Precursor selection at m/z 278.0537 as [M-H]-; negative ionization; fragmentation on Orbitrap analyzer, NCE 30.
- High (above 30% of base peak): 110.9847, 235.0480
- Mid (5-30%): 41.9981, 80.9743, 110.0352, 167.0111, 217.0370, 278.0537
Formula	C8H14N3O6P
Fragments	235.0480 C7H12N2O5P-, 217.0370 C7H10N2O4P-, 110.9847 CH4O4P-, 110.0352 C4H4N3O-, 80.9743 H2O3P-
Class	Pyrimidines and pyrimidine derivatives
Name	Cidofovir
Smiles	Nc1ccn(CC(CO)OCP(=O)(O)O)c(=O)n1
